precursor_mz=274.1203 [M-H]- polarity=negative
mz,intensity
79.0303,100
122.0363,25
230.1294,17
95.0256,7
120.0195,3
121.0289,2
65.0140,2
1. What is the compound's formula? C14H17N3O3
2. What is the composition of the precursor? C14H16N3O3-
3. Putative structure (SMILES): C=CCC1(NC(=O)c2cnc(C(=O)O)cn2)CCCC1
4. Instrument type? Bruker timsTOF Pro 2
5. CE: 40 eV
6. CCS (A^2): 176.1
